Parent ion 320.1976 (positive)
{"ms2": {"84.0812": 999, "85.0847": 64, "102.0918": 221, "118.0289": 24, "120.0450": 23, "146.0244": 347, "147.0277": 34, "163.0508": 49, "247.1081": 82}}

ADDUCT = [M+H]+
FORMULA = C17H25N3O3
FRAGMENTS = 247.1081 C13H15N2O3+, 163.0508 C8H7N2O2+, 146.0244 C8H4NO2+, 102.0918 C5H12NO+, 84.0812 C5H10N+
SMILES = C1(O)CCCN(C(=O)Nc2cccc(C(=O)NC(C)(C)C)c2)C1
INSTRUMENT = Bruker timsTOF Pro 2
COLLISION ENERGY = 40 eV
CCS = 185.9
